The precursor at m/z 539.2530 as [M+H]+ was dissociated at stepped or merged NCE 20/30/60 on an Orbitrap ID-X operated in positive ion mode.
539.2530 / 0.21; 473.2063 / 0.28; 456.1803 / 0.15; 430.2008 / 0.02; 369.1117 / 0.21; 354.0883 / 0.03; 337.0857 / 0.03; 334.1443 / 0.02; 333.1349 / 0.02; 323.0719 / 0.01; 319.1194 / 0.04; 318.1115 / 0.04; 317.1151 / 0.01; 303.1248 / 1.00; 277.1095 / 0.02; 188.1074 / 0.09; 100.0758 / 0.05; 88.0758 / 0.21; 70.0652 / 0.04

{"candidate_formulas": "C28H35ClN6O3 (-0.4 ppm), C25H38N4O7S (-0.7 ppm), C27H39ClN2O7 (+2.1 ppm); 188 CHNOPSFCl formulas within 5 ppm", "formula": "C28H35ClN6O3", "diagnostic_ions": "100.0758 = methylene-morpholinium", "smiles": "COc1c(Nc2ncc(Cl)c(NC3C4C=CC(C4)C3C(N)=O)n2)ccc2c1CCC(N1CCOCC1)CC2"}
